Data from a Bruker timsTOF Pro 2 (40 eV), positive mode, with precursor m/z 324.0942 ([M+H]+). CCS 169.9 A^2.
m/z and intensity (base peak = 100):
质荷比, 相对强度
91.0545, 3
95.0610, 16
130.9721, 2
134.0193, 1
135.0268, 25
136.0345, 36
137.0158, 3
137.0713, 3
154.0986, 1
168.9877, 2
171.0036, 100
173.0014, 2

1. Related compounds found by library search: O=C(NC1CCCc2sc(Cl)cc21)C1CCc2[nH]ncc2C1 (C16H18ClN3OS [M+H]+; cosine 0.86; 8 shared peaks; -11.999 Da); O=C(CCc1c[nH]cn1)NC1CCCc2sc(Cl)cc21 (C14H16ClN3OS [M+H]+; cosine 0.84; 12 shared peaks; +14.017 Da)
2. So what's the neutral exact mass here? 323.0859
3. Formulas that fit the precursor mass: C15H18ClN3OS (+3.1 ppm), C10H18FN5O2S2 (-5.2 ppm), C17H16ClF2NO (-6.0 ppm); 68 CHNOPSFCl formulas within 10 ppm
4. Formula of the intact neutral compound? C15H18ClN3OS
5. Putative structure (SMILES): Cn1cc(CCC(=O)NC2CCCc3sc(Cl)cc32)cn1
